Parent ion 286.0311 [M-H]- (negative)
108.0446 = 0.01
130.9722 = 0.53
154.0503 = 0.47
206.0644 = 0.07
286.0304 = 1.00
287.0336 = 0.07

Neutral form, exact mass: 287.0383. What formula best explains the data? C12H14ClNO3S. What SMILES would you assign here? C1(C(=O)O)CCCCN1C(=O)c1scc(C)c1Cl. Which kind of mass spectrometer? Bruker timsTOF Pro 2. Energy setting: 20 eV. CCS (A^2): 227.3.
